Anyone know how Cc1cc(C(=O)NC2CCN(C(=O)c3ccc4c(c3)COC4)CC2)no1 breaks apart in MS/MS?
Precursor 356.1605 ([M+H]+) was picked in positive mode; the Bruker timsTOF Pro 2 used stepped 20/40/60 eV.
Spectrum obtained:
mz	91.0553	119.0502	147.0453	230.1180	356.1610
relative abundance	33	40	100	3	36
annotation	C7H7+	C8H7O+	C9H7O2+	C14H16NO2+	C19H22N3O4+
Collision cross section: 192.9
